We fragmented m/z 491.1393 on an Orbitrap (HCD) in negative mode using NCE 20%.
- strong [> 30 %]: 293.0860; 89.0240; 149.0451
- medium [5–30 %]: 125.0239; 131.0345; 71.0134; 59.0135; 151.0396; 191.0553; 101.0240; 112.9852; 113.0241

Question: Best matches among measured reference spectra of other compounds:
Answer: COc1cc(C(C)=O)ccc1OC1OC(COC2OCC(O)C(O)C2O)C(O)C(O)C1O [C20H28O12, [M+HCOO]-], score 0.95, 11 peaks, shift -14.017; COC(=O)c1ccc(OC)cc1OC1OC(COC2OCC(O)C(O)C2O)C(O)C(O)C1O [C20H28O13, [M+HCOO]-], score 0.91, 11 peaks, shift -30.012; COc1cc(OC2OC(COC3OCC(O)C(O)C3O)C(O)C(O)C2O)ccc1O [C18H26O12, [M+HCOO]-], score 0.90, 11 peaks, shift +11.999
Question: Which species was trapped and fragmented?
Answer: [M+HCOO]-
Question: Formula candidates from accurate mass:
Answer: C11H24ClF5N8OS (+1.9 ppm), C17H25ClFN6O3P (+2.8 ppm), C19H26O12 (-3.0 ppm); 130 CHNOPSFCl formulas within 5 ppm
Question: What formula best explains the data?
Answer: C19H26O12
Question: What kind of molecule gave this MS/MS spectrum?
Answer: Organooxygen compounds / Carbohydrates and carbohydrate conjugates
Question: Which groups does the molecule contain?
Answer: ester; alcohol; methoxy; glycoside; benzene ring
Question: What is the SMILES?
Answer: COC(=O)c1ccccc1OC1OC(COC2OCC(O)C(O)C2O)C(O)C(O)C1O
Question: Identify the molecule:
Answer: Gaultherin
Question: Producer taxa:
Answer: Paeonia tenuifolia, Paeonia anomala, Gaultheria pyroloides, among others
